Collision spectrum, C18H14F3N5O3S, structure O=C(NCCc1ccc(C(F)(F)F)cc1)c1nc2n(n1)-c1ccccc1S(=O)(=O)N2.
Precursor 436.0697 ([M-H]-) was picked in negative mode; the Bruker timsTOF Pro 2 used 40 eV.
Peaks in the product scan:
221.014/100 C8H5N4O2S-
157.052/12 C8H5N4-
66.010/5 C2N3-
173.047/4
133.040/3
CCS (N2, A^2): 202.0
